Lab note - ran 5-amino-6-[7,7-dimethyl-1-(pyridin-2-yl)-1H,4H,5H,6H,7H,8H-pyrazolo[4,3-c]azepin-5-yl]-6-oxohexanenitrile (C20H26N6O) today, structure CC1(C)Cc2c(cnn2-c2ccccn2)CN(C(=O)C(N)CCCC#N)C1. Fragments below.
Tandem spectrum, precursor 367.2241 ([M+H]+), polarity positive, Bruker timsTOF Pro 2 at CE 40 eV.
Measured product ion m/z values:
97.0763:43[C5H9N2+] 120.0558:3[C6H6N3+] 145.0767:10[C9H9N2+] 149.1074:3[C9H13N2+] 158.0714:4[C9H8N3+] 172.0878:100[C10H10N3+] 200.1189:8[C12H14N3+] 214.1345:9[C13H16N3+] 226.1341:13[C14H16N3+] 228.1501:4[C14H18N3+] 243.1611:34[C14H19N4+] 367.2243:7[C20H27N6O+]
